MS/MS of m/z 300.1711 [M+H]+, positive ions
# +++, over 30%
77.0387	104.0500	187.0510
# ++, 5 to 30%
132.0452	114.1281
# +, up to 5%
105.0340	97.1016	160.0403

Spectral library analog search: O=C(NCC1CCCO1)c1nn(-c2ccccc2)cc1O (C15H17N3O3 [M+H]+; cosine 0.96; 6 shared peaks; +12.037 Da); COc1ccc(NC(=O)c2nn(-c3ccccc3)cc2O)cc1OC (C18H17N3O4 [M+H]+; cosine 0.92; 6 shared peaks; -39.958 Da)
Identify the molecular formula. C17H21N3O2
What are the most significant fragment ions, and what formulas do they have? 187.0510 C10H7N2O2+, 114.1281 C7H16N+, 105.0340 C7H5O+, 104.0500 C7H6N+, 77.0387 C6H5+
Unsaturation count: 9
What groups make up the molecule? amide; benzene ring; pyrrolidine; pyrazole
What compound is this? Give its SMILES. CCC1CCC(C)N1C(=O)c1nn(-c2ccccc2)cc1O
MS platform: Bruker timsTOF Pro 2
Which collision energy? 60 eV
CCS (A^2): 171.0
